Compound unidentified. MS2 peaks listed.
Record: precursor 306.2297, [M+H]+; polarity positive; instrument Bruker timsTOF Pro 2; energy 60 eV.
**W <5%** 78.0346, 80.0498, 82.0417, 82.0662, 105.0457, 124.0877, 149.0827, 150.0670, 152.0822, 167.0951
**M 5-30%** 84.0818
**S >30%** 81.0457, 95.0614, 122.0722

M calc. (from [M+H]+): 306.2297 - 1.0073 = 305.2224 Da
Even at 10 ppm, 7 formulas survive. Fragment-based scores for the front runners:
C13H28FN5O2 -0.9 ppm, 98%
C14H32N3O2P -2.6 ppm, 97%
C16H27N5O +2.8 ppm, 99%
C15H32ClN3O -3.2 ppm, 46%
C13H31N5OS -8.2 ppm, 9%
Record: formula C16H27N5O; mass accuracy +2.8 ppm; RDBE 6; chosen by fragment support.
Here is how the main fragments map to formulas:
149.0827 C7H9N4+, loss of C9H19NO
122.0722 C6H8N3+, loss of C10H20N2O
105.0457 C6H5N2+, loss of C10H23N3O
95.0614 C5H7N2+, loss of C11H21N3O
84.0818 C5H10N+, loss of C11H18N4O; tetrahydropyridinium (piperidine type)
78.0346 C5H4N+, loss of C11H24N4O
Q: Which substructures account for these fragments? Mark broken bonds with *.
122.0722 *c1cc(C)nc(NC)n1
Solution: N-(1-tert-butylpiperidin-4-yl)-6-methyl-2-(methylamino)pyrimidine-4-carboxamide (C16H27N5O), SMILES CC(C)(C)N1CCC(NC(=O)c2cc(C)nc(NC)n2)CC1.
